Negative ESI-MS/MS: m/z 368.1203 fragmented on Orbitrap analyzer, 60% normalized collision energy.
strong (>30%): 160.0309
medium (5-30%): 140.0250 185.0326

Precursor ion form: [M+Cl]-
Q: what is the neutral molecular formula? C17H23N3O2S
What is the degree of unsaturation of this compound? 8
What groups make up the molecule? amide; urea; thioether; benzene ring; piperidine
Compound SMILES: NC(=O)NCC1CCCN(C(=O)C2CCSc3ccccc32)C1
